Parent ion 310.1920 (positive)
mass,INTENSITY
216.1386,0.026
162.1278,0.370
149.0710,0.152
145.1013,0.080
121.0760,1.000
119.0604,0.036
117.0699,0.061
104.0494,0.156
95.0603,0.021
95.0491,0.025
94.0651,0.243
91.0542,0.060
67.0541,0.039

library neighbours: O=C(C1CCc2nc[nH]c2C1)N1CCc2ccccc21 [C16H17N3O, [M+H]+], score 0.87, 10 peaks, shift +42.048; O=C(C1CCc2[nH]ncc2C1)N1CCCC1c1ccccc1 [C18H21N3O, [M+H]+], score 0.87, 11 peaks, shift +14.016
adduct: [M+H]+
neutral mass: 309.1841
candidate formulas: C19H23N3O (+2.0 ppm), C9H24FN9S (-3.9 ppm), C18H28ClNO (-3.9 ppm); 8 CHNOPSFCl formulas within 5 ppm
formula: C19H23N3O
fragments: 162.1278 C11H16N+; 149.0710 C8H9N2O+; 145.1013 C11H13+; 121.0760 C7H9N2+; 117.0699 C9H9+; 104.0494 C7H6N+; 94.0651 C6H8N+; 91.0542 C7H7+
smiles: O=C(C1CCc2nc[nH]c2C1)N1CCC(Cc2ccccc2)C1
instrument: Orbitrap ID-X
collision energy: NCE 60%
